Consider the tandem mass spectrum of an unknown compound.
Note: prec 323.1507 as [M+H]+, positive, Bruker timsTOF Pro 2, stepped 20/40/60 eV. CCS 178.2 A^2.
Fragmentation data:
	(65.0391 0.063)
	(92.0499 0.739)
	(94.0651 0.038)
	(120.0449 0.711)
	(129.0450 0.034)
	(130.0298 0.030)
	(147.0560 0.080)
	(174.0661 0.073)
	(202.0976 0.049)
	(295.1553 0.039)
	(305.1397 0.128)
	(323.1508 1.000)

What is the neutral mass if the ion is [M+H]+? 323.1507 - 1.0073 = 322.1434 Da.
Considering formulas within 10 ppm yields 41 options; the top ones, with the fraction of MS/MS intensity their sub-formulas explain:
C18H18N4O2 +1.4 ppm, 100%
C15H19FN4O3 -2.2 ppm, 100%
C16H23N2O3P -3.7 ppm, 94%
C13H19ClN8 +4.0 ppm, 92%
C11H15FN10O +6.2 ppm, 100%
Parsimony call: C18H18N4O2 (+1.4 ppm, RDBE 12) beats C15H19FN4O3, which covers the fragments equally but needs more heteroatom kinds.
Diagnostic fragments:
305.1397 C18H17N4O+, loss of water (H2O)
295.1553 C17H19N4O+, loss of carbon monoxide (CO)
202.0976 C11H12N3O+, loss of C7H7NO
174.0661 C9H8N3O+, loss of C9H11NO
147.0560 C8H7N2O+, loss of C10H12N2O
120.0449 C7H6NO+, loss of C11H13N3O
92.0499 C6H6N+, loss of C12H13N3O2
These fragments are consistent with N-ethyl-2-methyl-N-[(4-oxo-3,4-dihydroquinazolin-2-yl)methyl]pyridine-4-carboxamide, C18H18N4O2 (CCN(Cc1nc2ccccc2c(=O)[nH]1)C(=O)c1ccnc(C)c1).
